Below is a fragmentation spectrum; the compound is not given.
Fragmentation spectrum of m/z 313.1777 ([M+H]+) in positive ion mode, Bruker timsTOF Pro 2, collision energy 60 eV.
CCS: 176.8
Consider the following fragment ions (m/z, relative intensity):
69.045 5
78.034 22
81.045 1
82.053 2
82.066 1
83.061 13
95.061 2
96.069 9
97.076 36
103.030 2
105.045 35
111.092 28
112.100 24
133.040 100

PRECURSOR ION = C16H21N6O+
FORMULA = C16H20N6O
RDBE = 10
SMILES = CCN1CCN(C(=O)c2cc(C#N)cn2C)CC1c1ncc[nH]1
